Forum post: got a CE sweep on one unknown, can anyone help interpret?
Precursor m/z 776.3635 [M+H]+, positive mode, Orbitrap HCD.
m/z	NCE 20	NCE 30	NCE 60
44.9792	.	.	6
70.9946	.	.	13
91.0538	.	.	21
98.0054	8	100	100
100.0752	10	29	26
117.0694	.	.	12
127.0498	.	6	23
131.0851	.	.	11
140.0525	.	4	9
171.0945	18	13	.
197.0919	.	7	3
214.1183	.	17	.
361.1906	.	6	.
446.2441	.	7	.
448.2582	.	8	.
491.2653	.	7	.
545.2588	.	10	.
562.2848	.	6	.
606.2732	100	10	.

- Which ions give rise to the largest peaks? 214.1183 C9H16N3O3+; 171.0945 C8H15N2S+; 131.0851 C10H11+; 117.0694 C9H9+; 100.0752 C5H10NO+; 98.0054 C4H4NS+; 91.0538 C7H7+
- Which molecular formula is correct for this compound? C40H53N7O5S2
- Annotated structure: O(Cc1cncs1)C(=O)NC(CCC(Cc1ccccc1)NC(=O)C(CCN1CCOCC1)NC(=O)N(C)Cc1csc(C(C)C)n1)Cc1ccccc1
- What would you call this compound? Cobicistat
